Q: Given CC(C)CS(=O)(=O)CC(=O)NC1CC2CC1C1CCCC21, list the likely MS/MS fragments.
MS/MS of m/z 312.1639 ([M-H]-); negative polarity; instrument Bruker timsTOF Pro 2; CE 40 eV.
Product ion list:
s, >30% | 78.986 [CH3O2S-]
m, 5-30% | 135.048 [C5H11O2S-], 192.139 [C12H18NO-], 63.963 [O2S-]
w, <5% | 312.163 [C16H26NO3S-], 93.002 [C2H5O2S-], 255.093 [C12H17NO3S-]
